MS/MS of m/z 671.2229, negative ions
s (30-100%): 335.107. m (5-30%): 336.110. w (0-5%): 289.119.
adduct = [2M-H]-
formula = C16H20N2O4S
groups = carboxylic acid, amide, thioether, benzene ring
smiles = CC(=O)N1CSCC1C(=O)NCC(Cc1ccccc1)C(=O)O
instrument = Bruker timsTOF Pro 2
collision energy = 20 eV
ccs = 264.9
